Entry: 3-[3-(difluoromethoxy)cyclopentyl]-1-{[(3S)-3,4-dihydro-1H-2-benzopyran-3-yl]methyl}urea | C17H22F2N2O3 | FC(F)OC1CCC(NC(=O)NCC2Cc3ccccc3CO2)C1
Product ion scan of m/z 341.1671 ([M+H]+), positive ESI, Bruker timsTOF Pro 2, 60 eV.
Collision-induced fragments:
77.0394	9	C3H6FO+
79.0549	9
84.0815	6	C5H10N+
85.0653	4	C5H9O+
91.0549	33	C4H8FO+
93.0703	5	C7H9+
103.0548	11	C5H8FO+
105.0704	76	C8H9+
115.0549	36	C6H8FO+
117.0705	100	C6H10FO+
119.0861	30	C9H11+
127.0550	13
128.0626	38	C10H8+
129.0705	58
130.0685	16
131.0734	15	C9H9N+
144.0812	6	C10H10N+
146.0971	24
147.0807	2	C10H11O+
